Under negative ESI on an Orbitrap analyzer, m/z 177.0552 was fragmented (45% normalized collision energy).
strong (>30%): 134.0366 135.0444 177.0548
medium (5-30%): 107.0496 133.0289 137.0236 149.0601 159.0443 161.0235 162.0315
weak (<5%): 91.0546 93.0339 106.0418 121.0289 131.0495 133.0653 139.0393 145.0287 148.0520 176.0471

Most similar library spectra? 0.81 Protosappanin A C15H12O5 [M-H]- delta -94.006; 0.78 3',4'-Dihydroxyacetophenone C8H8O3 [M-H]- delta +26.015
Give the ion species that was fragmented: [M-H]-
Formulas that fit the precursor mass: C8H12F2S (-1.7 ppm), C5H11ClN4O (+1.9 ppm), C10H10O3 (-2.9 ppm)
Deduce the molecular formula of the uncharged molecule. C10H10O3
Which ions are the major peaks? 161.0235 C9H5O3-, 159.0443 C10H7O2-, 135.0444 C8H7O2-, 134.0366 C8H6O2-, 107.0496 C7H7O-
Neutral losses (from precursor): H2O (water) to 159.0443
Class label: Phenylpropanoids and polyketides / Cinnamic acids and derivatives
List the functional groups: ketone; phenol; benzene ring
What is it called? Osmundacetone
Enter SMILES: CC(=O)C=Cc1ccc(O)c(O)c1
Natural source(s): Inonotus obliquus, Inonotus hispidus
